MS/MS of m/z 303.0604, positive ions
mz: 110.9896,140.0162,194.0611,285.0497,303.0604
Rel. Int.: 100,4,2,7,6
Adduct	[M+H]+
Neutral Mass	302.0525
Formula	C15H11FN2O2S
Groups	amide, benzene ring, thiophene, aryl fluoride
Smiles	O=C(NCc1cc(-c2ccccc2F)on1)c1cccs1
Instrument	Orbitrap ID-X
Collision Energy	NCE 20
